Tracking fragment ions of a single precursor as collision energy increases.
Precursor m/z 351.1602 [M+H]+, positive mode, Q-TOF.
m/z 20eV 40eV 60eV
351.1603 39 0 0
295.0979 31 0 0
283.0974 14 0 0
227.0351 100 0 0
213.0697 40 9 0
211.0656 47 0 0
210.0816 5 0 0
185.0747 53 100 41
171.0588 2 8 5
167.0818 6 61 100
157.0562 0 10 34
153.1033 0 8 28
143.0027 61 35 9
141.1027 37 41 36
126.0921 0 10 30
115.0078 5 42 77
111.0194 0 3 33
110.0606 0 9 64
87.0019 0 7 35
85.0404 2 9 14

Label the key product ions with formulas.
295.0979 C11H15N6O2S+; 283.0974 C10H15N6O2S+; 213.0697 C9H13N2O2S+; 211.0656 C8H11N4OS+; 185.0747 C8H13N2OS+; 167.0818 C8H11N2O2+; 157.0562 C5H9N4S+; 153.1033 C8H13N2O+
Top-ranked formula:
C15H22N6O2S
SMILES:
CC(C)(C)c1cc(NC(=O)CSc2nnnn2C2CCCC2)on1
So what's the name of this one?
N-(3-tert-butyl-1,2-oxazol-5-yl)-2-[(1-cyclopentyl-1H-1,2,3,4-tetrazol-5-yl)sulfanyl]acetamide
